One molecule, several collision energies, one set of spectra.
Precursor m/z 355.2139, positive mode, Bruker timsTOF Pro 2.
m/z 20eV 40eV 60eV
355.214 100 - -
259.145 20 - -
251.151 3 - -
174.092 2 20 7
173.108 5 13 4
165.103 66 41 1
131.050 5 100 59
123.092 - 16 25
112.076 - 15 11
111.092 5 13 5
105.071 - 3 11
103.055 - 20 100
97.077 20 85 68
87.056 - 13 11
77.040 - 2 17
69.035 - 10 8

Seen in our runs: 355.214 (C20H27N4O2+) tops the low-energy scan, 103.055 (C8H7+) tops the high-energy scan.
{"adduct": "[M+H]+", "fragments": "259.145 C15H19N2O2+; 174.092 C11H12NO+; 173.108 C11H13N2+; 165.103 C9H13N2O+; 131.050 C9H7O+; 123.092 C7H11N2+; 112.076 C6H10NO+; 111.092 C6H11N2+", "formula": "C20H26N4O2", "smiles": "C1(c2ccccc2)CC(=O)NCCN1C(=O)CC(C)n1nc(C)cc1C"}
